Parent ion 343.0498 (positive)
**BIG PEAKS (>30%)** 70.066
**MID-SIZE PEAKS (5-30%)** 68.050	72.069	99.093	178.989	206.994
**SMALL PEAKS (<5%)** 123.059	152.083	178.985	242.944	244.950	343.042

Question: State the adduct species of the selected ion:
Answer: [M+H]+
Question: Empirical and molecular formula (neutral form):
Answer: C12H14ClF3N2O2S
Question: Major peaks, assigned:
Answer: 99.093 C5H11N2+; 72.069 C3H8N2+; 70.066 C4H8N+; 68.050 C4H6N+
Question: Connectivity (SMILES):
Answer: C1(N(C)S(=O)(=O)c2ccc(Cl)c(C(F)(F)F)c2)CCNC1
Question: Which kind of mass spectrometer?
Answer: Bruker timsTOF Pro 2
Question: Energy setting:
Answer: 40 eV
Question: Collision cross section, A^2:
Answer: 173.0
